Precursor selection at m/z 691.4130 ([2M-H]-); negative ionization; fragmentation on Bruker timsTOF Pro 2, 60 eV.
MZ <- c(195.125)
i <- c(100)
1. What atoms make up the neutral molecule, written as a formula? C17H26N6O2
2. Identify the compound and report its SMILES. Cc1n[nH]c(C2CCOC2CN(C)C(=O)Cc2c(C)nn(C)c2C)n1
